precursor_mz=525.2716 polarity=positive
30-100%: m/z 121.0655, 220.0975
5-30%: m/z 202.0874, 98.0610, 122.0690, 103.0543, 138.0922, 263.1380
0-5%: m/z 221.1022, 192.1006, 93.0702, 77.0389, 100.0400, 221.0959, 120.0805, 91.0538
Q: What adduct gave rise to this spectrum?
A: [2M+H]+
Q: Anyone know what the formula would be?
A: C14H18N2O3
Q: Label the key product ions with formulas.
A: 220.0975 C12H14NO3+, 202.0874 C12H12NO2+, 121.0655 C8H9O+, 103.0543 C8H7+, 98.0610 C5H8NO+
Q: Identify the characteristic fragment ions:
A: 77.0389 = phenyl
Q: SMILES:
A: CN1CC(C(=O)NCCc2ccccc2O)CC1=O
Q: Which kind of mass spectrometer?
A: Bruker timsTOF Pro 2
Q: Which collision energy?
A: 60 eV
Q: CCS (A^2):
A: 213.3
